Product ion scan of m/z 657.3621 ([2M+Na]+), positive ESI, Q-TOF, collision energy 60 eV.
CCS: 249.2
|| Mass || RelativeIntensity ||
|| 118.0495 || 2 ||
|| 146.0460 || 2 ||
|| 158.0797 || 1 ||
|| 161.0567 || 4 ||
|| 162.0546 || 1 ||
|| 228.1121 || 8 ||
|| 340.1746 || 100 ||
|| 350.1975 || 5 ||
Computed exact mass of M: 317.1852. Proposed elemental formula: C16H23N5O2. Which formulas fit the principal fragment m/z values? 340.1746 C16H23N5NaO2+. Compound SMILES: C1CCC(NC(=O)c2n[nH]c(C)c2C)C1Oc1cnn(CC)c1.
